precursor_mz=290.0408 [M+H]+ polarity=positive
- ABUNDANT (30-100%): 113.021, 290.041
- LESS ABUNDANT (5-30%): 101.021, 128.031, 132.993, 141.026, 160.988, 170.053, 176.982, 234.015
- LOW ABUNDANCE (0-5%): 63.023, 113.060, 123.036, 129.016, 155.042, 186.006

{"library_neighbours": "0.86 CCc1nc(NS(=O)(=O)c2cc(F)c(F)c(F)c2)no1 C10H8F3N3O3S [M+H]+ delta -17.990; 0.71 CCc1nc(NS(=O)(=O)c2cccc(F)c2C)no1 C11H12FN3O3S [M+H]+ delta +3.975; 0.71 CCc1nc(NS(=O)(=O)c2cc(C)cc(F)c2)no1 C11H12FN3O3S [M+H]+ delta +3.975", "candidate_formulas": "C10H9F2N3O3S (+0.9 ppm), C11H2F3N7 (+4.0 ppm), C7H13FNO8P (-9.5 ppm); 49 CHNOPSFCl formulas within 10 ppm", "formula": "C10H9F2N3O3S", "fragments": "234.015 C7H6F2N3O2S+, 176.982 C6H3F2O2S+, 160.988 C6H3F2OS+, 113.021 C6H3F2+", "smiles": "c1(F)ccc(F)c(S(=O)(=O)Nc2noc(CC)n2)c1", "instrument": "Bruker timsTOF Pro 2", "collision_energy": "20/40/60 eV combined", "ccs": "155.1"}
